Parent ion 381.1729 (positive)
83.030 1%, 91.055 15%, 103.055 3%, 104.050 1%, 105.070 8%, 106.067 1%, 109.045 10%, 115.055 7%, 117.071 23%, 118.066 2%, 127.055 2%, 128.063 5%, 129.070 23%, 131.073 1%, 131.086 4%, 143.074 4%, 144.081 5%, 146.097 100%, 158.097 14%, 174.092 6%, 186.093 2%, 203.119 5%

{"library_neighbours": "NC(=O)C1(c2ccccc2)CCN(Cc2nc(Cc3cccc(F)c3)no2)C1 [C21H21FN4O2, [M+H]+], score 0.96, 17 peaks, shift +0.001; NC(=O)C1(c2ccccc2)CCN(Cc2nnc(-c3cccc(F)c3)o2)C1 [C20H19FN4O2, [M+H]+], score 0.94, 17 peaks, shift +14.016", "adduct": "[M+H]+", "candidate_formulas": "C21H21FN4O2 (+2.0 ppm), C16H22ClFN8 (+4.3 ppm), C16H21F5N4O (+5.4 ppm); 94 CHNOPSFCl formulas within 10 ppm", "formula": "C21H21FN4O2", "precursor_ion": "C21H22FN4O2+", "fragments": "109.045 C7H6F+; 105.070 C8H9+", "diagnostic_ions": "109.045 = fluorobenzyl", "smiles": "NC(=O)C1(c2ccccc2)CCN(Cc2nc(Cc3ccc(F)cc3)no2)C1", "instrument": "Bruker timsTOF Pro 2", "collision_energy": "60 eV", "ccs": "185.1"}
